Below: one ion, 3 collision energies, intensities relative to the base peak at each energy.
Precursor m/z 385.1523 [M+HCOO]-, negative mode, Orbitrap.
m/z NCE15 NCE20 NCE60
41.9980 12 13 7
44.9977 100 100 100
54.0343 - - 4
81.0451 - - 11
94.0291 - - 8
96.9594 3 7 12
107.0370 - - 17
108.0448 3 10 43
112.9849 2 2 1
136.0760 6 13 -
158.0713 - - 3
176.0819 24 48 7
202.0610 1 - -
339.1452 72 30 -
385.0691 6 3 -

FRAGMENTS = 339.1452 C18H19N4O3-; 108.0448 C6H6NO-; 81.0451 C4H5N2-; 41.9980 CNO-
FORMULA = C18H20N4O3
SMILES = CCOc1ccccc1NC(=O)NCc1ccc(-c2ccnn2C)o1
